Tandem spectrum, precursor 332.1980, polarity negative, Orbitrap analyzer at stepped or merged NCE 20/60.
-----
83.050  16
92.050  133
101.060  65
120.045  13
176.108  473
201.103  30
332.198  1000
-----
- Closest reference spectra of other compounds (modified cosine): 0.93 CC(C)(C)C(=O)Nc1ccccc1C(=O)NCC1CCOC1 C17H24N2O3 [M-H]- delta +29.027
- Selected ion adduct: [M-H]-
- Neutral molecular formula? C18H27N3O3
- Fragment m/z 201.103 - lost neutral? C6H13NO2
- Report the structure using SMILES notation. CC(C)(C)C(=O)Nc1ccccc1C(=O)NCCN1CCOCC1
